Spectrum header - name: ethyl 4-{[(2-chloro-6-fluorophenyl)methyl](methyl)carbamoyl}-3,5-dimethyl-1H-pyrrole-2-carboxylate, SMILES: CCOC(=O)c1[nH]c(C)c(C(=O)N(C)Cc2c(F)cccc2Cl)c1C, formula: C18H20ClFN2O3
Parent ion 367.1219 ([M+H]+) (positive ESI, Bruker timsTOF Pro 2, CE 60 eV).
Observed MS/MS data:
major: [143.0063 [C7H5ClF+]]
moderate: [107.0300 [C7H4F+], 148.0402]
minor: [116.9906]
CCS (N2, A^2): 184.4
